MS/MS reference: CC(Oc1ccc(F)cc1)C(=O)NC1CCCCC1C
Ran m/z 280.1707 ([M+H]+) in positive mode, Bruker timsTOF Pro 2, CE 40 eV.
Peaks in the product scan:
{"peaks": [[74.061, 13, "C3H8NO+"], [81.070, 8, "C6H9+"], [91.055, 15, "C7H7+"], [95.030, 19, "C6H4F+"], [96.094, 3, "C7H12+"], [97.102, 11, "C7H13+"], [109.045, 18, "C7H6F+"], [111.061, 29, "C7H8F+"], [119.050, 14, "C8H7O+"], [121.046, 3, "C8H6F+"], [139.056, 100, "C8H8FO+"], [140.144, 3, "C9H18N+"]]}
Ion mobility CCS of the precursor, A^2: 169.1
